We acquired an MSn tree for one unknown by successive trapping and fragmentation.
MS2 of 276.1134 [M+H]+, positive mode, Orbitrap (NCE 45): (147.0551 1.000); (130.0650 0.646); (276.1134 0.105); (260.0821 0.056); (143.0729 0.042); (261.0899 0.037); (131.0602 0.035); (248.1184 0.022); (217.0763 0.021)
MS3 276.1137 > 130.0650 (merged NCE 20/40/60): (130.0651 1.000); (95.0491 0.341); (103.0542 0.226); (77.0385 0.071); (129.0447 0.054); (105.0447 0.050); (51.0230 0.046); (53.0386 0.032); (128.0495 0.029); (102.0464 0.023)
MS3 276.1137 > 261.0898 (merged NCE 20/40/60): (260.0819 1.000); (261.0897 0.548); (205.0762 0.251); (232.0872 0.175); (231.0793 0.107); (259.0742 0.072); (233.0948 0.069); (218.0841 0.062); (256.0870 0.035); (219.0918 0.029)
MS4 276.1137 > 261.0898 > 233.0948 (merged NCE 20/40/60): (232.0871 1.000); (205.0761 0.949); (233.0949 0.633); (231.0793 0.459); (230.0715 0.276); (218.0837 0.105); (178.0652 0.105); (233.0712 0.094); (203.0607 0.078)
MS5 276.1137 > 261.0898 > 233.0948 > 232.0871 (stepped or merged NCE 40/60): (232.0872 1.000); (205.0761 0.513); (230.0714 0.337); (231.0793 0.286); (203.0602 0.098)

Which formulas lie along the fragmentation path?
C17H14N3O+ -(C8H6N2O)-> C9H8N+
C17H14N3O+ -(CH3)-> C16H11N3O+ -(CO)-> C15H11N3+ -(H)-> C15H10N3+
1. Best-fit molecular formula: C17H13N3O
2. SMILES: c1cccc2c(C=C3C(=O)Nc4cccnc43)cn(C)c12
